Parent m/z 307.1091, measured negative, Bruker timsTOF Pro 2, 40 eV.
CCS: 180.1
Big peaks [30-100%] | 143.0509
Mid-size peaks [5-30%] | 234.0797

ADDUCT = [M-H]-
CANDIDATE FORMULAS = C18H16N2O3 (+0.9 ppm), C11H16N8OS (-1.3 ppm), C10H17F5N2O3 (+1.4 ppm), C11H22ClN4O2P (-1.7 ppm); 43 CHNOPSFCl formulas within 10 ppm
FORMULA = C18H16N2O3
FRAGMENTS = 143.0509 C10H7O-
SMILES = c12ccccc1cccc2OCC(=O)Nc1ccc(OC)nc1
